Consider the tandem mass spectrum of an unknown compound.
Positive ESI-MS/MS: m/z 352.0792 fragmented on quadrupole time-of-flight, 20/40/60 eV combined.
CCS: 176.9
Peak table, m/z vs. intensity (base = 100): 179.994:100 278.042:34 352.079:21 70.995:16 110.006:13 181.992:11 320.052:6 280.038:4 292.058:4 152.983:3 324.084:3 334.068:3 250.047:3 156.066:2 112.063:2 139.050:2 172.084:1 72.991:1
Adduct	[M+H]+
Formula	C15H17N3O3S2
Smiles	n1c(CN2CCNC(=O)C2CC(=O)OC)csc1-c1ccsc1
